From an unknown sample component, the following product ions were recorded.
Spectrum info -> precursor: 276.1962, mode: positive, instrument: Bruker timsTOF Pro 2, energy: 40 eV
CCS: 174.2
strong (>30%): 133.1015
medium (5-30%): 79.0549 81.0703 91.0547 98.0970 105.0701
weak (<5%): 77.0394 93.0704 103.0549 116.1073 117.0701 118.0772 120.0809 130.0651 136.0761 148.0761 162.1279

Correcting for [M+H]+, the parent compound comes out at 276.1962 - 1.0073 = 275.1889 Da.
Accurate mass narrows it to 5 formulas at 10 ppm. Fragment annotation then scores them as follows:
C10H25N7S -1.1 ppm, 24%
C17H25NO2 +1.4 ppm, 98%
C14H26FNO3 -2.7 ppm, 22%
C12H26ClN5 +4.5 ppm, 25%
C10H22FN7O +7.0 ppm, 27%
Formula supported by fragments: C17H25NO2, +1.4 ppm, RDBE 6.
Annotated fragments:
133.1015 C10H13+, loss of C7H13NO2
117.0701 C9H9+, loss of C8H17NO2
105.0701 C8H9+, loss of C9H17NO2
98.0970 C6H12N+, loss of C11H14O2
91.0547 C7H7+, loss of C10H19NO2; benzyl/tropylium
81.0703 C6H9+, loss of C11H17NO2
79.0549 C6H7+, loss of C11H19NO2
Final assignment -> N-{[(1S,2R)-2-hydroxycyclopentyl]methyl}-2-[3-(propan-2-yl)phenyl]acetamide, C17H25NO2, CC(C)c1cccc(CC(=O)NCC2CCCC2O)c1
